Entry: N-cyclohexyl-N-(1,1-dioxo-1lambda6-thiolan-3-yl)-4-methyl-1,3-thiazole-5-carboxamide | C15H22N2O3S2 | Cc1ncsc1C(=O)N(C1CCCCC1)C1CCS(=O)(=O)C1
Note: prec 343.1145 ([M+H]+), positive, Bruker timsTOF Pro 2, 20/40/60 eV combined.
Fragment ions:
abundant (30-100%): [126.0012 [C5H4NOS+]; 343.1150 [C15H23N2O3S2+]; 261.0371 [C9H13N2O3S2+]]
less abundant (5-30%): [100.0219 [C4H6NS+]; 169.0440 [C7H9N2OS+]; 98.0063 [C4H4NS+]]
low abundance (0-5%): [162.0226 [C5H8NO3S+]; 168.0359 [C7H8N2OS+]; 167.0282 [C7H7N2OS+]; 83.0859 [C6H11+]]
CCS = 182.2
